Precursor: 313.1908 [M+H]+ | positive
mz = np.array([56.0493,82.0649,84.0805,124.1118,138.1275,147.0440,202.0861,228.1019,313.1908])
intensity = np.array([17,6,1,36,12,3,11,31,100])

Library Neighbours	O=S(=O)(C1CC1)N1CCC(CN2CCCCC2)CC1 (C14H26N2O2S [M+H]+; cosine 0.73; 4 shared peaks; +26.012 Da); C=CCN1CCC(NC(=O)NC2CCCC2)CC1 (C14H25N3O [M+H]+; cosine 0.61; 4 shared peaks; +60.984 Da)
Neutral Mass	312.1838
Candidate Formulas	C19H24N2O2 (-0.8 ppm), C10H26FN6O2P (-1.2 ppm), C12H24N8S (-3.0 ppm), C14H24F4N2O (+3.4 ppm), C16H25FN2O3 (-4.5 ppm); 13 CHNOPSFCl formulas within 5 ppm
Formula	C19H24N2O2
Fragments	228.1019 C14H14NO2+, 202.0861 C12H12NO2+, 147.0440 C9H7O2+, 138.1275 C9H16N+, 124.1118 C8H14N+, 82.0649 C5H8N+, 56.0493 C3H6N+
Groups	tertiary amine; benzene ring; piperidine
Smiles	O=c1cc(N2CCC(N3CCCCC3)CC2)c2ccccc2o1
Instrument	Orbitrap ID-X
Collision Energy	NCE 20%
